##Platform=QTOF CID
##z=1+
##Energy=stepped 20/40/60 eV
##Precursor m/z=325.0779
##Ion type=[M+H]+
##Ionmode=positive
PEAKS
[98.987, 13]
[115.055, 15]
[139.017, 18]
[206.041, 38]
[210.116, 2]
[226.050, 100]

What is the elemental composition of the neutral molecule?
C15H11F3N2O3
Which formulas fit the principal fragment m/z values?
226.050 C13H8NO3+
Resolved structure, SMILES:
N#Cc1cccc(OCc2ccoc2C(=O)NCC(F)(F)F)c1
